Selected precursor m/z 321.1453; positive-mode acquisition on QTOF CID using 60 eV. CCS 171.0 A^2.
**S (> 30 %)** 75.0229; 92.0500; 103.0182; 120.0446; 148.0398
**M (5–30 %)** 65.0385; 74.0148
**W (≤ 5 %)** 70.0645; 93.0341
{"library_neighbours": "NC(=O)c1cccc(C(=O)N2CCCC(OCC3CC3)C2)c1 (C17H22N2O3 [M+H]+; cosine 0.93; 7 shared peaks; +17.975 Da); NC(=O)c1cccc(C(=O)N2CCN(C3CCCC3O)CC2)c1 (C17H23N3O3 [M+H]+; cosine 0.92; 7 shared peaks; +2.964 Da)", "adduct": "[M+H]+", "formula": "C16H20N2O5", "rdbe": "8", "smiles": "C1CCOC1CN(CCC(=O)O)C(=O)c1cccc(C(N)=O)c1", "name": "3-[1-(3-carbamoylphenyl)-N-[(oxolan-2-yl)methyl]formamido]propanoic acid"}
